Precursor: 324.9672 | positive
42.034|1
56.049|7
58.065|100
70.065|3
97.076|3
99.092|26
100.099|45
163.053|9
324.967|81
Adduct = [M+H]+
Formula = C9H13BrN2O2S2
Smiles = CN1CCN(S(=O)(=O)c2ccc(Br)s2)CC1
Name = 1-[(5-bromo-2-thienyl)sulfonyl]-4-methylpiperazine
Instrument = Orbitrap ID-X
Collision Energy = stepped or merged NCE 20/30/60
